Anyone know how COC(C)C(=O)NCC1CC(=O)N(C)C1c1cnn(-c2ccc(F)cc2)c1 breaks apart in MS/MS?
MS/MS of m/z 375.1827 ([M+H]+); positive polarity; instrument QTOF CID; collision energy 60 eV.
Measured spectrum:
213.0826 / 100;
186.0684 / 68;
201.0818 / 57;
200.0745 / 54;
199.0679 / 46;
185.0631 / 45;
110.0607 / 44;
122.0403 / 37;
198.0720 / 26;
174.0714 / 26;
95.0295 / 25;
110.0403 / 24;
175.0691 / 23;
94.0653 / 22;
82.0654 / 20;
80.0497 / 18;
92.0500 / 17;
212.0748 / 17;
111.0479 / 15;
148.0562 / 15
